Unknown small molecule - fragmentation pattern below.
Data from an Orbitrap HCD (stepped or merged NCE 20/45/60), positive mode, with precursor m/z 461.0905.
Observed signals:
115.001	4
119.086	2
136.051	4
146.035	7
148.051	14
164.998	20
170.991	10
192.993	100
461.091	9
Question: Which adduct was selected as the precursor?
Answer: [M+H]+
Question: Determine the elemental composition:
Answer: C21H15F3N4O3S
Question: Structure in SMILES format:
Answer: O=C(NCc1ccc(S(=O)(=O)c2cccc(C(F)(F)F)c2)cc1)c1cnc2[nH]ncc2c1
